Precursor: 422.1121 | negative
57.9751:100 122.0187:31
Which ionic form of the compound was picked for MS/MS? [M-H]-. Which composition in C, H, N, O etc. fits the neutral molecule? C21H21N5OS2. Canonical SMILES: CC(=O)CSc1nnc(-c2sc3nc(C)cc(C)c3c2N)n1Cc1ccccc1. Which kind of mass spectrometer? Orbitrap ID-X. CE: NCE 60.
